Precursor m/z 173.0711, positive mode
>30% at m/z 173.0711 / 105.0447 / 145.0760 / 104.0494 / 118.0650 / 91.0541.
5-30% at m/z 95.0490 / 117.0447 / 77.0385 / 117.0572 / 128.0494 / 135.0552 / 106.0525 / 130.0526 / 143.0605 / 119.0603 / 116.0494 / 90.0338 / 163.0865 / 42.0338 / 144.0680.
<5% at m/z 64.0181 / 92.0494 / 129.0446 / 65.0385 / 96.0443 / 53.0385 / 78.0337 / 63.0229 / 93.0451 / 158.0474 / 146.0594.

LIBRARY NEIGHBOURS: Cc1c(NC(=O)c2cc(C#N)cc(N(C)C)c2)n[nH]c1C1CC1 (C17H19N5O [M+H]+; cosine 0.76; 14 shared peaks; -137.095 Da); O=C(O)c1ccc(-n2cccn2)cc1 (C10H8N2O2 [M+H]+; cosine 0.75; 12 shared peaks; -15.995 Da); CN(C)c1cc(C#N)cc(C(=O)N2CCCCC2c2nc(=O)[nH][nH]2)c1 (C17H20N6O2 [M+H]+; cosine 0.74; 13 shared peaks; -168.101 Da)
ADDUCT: [M+H-H2O]+
NEUTRAL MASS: 190.0742
CANDIDATE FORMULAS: C10H10N2O2 (+0.8 ppm)
FORMULA: C10H10N2O2
FRAGMENTS: 145.0760 C9H9N2+; 128.0494 C9H6N+; 117.0447 C7H5N2+
NEUTRAL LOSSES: CO (carbon monoxide) to 145.0760
SMILES: Cc1cc(C)n2ccc(C(=O)O)c2n1
INSTRUMENT: Orbitrap ID-X
COLLISION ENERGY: NCE 45
